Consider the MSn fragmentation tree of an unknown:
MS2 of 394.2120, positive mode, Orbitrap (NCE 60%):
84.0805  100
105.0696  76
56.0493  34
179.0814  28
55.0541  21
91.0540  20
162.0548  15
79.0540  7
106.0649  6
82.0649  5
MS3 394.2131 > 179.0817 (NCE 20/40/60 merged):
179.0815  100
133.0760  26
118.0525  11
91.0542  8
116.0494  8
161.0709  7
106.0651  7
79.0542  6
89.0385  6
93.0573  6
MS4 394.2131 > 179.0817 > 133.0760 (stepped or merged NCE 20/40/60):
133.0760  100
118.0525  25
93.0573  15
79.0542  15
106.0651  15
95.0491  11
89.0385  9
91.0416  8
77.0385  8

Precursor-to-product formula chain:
C23H28N3O3+ -(C14H17NO)-> C9H11N2O2+ -(CH2O2)-> C8H9N2+
- Give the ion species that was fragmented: [M+H]+
- State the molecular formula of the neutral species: C23H27N3O3
- Please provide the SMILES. O=C(NC1CCN(C(=O)CCc2ccccc2)CC1)c1cc(C2CC2)[nH]c(=O)c1
